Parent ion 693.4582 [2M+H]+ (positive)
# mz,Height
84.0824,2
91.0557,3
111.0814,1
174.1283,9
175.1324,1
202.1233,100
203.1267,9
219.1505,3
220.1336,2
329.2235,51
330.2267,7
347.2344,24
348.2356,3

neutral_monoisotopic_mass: 346.2256. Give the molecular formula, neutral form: C20H30N2O3. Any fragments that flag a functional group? 91.0557 = benzyl/tropylium. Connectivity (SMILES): CC(NCc1ccc(C(=O)N2CCCCC2)cc1)C1(O)CCOCC1. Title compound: 4-[1-({[4-(piperidine-1-carbonyl)phenyl]methyl}amino)ethyl]oxan-4-ol. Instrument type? Bruker timsTOF Pro 2. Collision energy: 60 eV. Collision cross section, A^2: 264.0.
